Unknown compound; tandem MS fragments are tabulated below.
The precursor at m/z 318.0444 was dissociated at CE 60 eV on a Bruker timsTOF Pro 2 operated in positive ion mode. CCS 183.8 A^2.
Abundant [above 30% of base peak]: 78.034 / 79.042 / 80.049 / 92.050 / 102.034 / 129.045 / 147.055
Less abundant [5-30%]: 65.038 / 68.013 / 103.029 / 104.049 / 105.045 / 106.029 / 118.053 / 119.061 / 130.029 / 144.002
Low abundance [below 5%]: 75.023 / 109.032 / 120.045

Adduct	[M+H]+
Formula	C15H9ClFN3O2
Smiles	O=C(Nc1ccc(F)c(Cl)c1)c1cc(-c2cccnc2)on1
